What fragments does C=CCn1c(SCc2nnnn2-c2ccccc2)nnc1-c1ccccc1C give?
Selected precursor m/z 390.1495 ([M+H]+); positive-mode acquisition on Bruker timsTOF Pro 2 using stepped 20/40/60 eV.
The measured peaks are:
**LARGE (above 30% of base peak)** 118.0659 131.0613 145.0770 232.0909
**MEDIUM (5-30%)** 77.0390 91.0549 104.0504 116.0505 117.0580 191.0520 244.0905 390.1504
**SMALL (below 5%)** 158.0750
